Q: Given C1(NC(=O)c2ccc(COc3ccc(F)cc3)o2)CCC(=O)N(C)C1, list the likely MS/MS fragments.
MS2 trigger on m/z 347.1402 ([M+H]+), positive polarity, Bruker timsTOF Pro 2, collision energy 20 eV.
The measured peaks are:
MAJOR (above 30% of base peak) | 235.1087
MODERATE (5-30%) | 81.0337 [C5H5O+]	83.0491 [C5H7O+]	109.0288 [C6H5O2+]	111.0555 [C5H7N2O+]	153.0664	192.1031	205.0735	207.1131 [C11H15N2O2+]	316.0989 [C17H15FNO4+]	347.1399 [C18H20FN2O4+]
MINOR (below 5%) | 112.0759 [C6H10NO+]	125.0713 [C6H9N2O+]	140.0711 [C7H10NO2+]	178.0874	193.1003	204.0664	219.0458 [C12H8FO3+]
CCS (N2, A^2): 175.0
